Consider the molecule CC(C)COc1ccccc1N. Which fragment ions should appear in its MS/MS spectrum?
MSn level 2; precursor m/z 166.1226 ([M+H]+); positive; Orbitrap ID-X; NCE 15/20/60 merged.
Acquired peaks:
(166.1227 191),
(110.0598 1000),
(92.0491 216),
(65.0383 203),
(57.0697 475),
(41.0384 92)
